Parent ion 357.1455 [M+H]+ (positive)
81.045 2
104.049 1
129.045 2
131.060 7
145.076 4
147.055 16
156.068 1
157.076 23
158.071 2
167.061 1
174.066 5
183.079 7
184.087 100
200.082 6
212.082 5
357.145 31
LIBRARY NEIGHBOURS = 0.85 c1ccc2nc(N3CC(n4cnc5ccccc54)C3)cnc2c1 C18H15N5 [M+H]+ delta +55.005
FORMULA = C20H16N6O
FRAGMENTS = 212.082 C12H10N3O+; 200.082 C11H10N3O+; 184.087 C11H10N3+; 157.076 C10H9N2+; 131.060 C8H7N2+
SMILES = c1cc(=O)n(C2CN(c3cnc4ccccc4n3)C2)nc1-c1ccncc1
INSTRUMENT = Orbitrap ID-X
COLLISION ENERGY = NCE 20/30/60 merged
